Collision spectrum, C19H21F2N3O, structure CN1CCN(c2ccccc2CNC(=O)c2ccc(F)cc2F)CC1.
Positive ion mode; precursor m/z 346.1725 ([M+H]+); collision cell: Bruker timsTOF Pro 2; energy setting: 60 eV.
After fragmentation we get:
- STRONG (> 30 %): 141.0151 [C7H3F2O+] / 118.0657 / 91.0549 / 131.0734 [C9H9N+] / 130.0658 / 146.0965 [C10H12N+]
- MEDIUM (5–30 %): 174.1155 [C11H14N2+] / 113.0203 [C6H3F2+]
